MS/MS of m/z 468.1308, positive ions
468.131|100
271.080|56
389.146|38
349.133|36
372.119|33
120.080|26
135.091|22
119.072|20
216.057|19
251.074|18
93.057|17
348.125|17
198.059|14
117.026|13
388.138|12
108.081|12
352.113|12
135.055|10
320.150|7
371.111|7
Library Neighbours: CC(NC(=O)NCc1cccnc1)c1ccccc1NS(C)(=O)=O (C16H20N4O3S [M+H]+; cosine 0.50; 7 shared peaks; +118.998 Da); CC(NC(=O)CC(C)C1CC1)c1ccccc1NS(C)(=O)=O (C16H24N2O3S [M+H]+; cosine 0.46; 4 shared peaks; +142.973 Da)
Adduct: [M+H]+
Formula: C20H20F3N5O3S
Precursor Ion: C20H21F3N5O3S+
Fragments: 389.146 C19H18F3N5O+, 271.080 C11H10F3N4O+, 216.057 C11H7FN3O+, 135.091 C8H11N2+, 120.080 C8H10N+
Smiles: c1(N(C)S(C)(=O)=O)cccc(CNc2nc(Nc3ccc(O)cc3)ncc2C(F)(F)F)c1
Instrument: Orbitrap ID-X, MSn scans merged into one pseudo-MS2
Collision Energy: NCE 20/40/45/60 merged
